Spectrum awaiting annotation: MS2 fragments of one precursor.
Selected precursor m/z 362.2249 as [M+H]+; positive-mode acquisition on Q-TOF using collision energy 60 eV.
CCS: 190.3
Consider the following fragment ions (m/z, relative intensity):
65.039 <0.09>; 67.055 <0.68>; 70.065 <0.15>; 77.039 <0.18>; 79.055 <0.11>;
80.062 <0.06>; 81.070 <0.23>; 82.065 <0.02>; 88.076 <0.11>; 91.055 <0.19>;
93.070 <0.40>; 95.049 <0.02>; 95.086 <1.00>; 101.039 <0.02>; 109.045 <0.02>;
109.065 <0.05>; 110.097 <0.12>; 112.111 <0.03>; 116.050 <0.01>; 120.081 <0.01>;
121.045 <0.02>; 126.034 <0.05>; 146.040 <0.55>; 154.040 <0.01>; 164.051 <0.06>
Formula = C20H28FN3O2
Groups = tertiary amine, urea, benzene ring, morpholine, pyrrolidine, aryl fluoride
Smiles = C1CC(C2CC2)CN1C(=O)NCC(c1ccccc1F)N1CCOCC1
Name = 3-cyclopropyl-N-[2-(2-fluorophenyl)-2-(morpholin-4-yl)ethyl]pyrrolidine-1-carboxamide
